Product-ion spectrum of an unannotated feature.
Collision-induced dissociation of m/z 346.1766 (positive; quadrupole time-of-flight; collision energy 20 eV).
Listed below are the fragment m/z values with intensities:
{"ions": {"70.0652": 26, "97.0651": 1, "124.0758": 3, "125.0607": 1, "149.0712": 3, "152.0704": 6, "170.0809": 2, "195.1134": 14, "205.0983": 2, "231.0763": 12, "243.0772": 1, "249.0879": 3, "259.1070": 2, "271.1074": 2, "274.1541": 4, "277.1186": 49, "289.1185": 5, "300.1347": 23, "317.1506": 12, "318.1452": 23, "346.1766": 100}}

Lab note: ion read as [M+H]+, so M = 346.1766 - 1.0073 = 345.1693 Da.
At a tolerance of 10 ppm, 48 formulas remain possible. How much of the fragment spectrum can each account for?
C9H25FN7O4P +1.0 ppm, 90%
C18H23N3O4 +1.4 ppm, 95%
C16H25F2N3OS +2.0 ppm, 77%
C10H27N5O6S +3.2 ppm, 76%
The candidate C18H23N3O4 wins on explained fragment intensity; error +1.4 ppm, RDBE 9.
Breaking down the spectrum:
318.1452 C16H20N3O4+, loss of ethylene (C2H4)
300.1347 C16H18N3O3+, loss of ethanol (C2H6O)
277.1186 C14H17N2O4+, loss of C4H7N
195.1134 C10H15N2O2+, loss of C8H9NO2
70.0652 C4H8N+, loss of C14H16N2O4; pyrrolinium (proline/pyrrolidine immonium)
Fragments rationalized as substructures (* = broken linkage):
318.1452 *OC(=O)Nc1cccc(NC(=O)C2CC(=O)N(C3CC3)C2)c1C
300.1347 *C(=O)Nc1cccc(NC(=O)C2CC(=O)N(C3CC3)C2)c1C
277.1186 *C(=O)CC(*)C(=O)Nc1cccc(NC(=O)OCC)c1C
195.1134 *Nc1cccc(NC(=O)OCC)c1C
The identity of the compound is C1C(C(=O)Nc2cccc(NC(=O)OCC)c2C)CC(=O)N1C1CC1, formula C18H23N3O4.
